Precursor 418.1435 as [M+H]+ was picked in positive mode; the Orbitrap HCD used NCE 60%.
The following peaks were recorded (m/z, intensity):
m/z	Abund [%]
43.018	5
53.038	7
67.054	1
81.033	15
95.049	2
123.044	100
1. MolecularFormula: C20H23N3O5S
2. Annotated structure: Cc1cc(C(=O)N2CCN(S(=O)(=O)c3ccc4c(c3)C(=O)NCC4)CC2)c(C)o1
